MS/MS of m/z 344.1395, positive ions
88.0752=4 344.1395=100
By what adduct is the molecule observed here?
[M+Na]+
What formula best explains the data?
C16H23N3O2S
2D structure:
O=C(C1CN(Cc2nc3c(s2)CCC3)CCO1)N1CCCC1
MS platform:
Orbitrap ID-X
Collision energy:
merged NCE 20/45/60
